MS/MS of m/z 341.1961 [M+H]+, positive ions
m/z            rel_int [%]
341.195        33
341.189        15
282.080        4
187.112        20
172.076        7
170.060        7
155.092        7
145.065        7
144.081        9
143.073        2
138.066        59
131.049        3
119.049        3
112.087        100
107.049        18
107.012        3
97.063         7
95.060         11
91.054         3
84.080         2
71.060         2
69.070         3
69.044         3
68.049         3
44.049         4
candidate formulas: C14H24F4N4O (+0.6 ppm), C16H30F2O3S (+1.3 ppm), C19H24N4O2 (-3.2 ppm), C17H23F3N4 (+3.9 ppm), C15H20N10 (+4.7 ppm); 19 CHNOPSFCl formulas within 5 ppm
formula: C19H24N4O2
fragments: 187.112 C13H15O+; 172.076 C11H10NO+; 144.081 C10H10N+; 138.066 C6H8N3O+; 112.087 C5H10N3+; 107.049 C7H7O+; 97.063 C4H7N3+; 95.060 C5H7N2+
smiles: N(C(=O)Nc1cc(C)nn1C)C1CC2(CCCC2)Oc2ccccc21
instrument: Orbitrap ID-X
collision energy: merged NCE 20/30/60
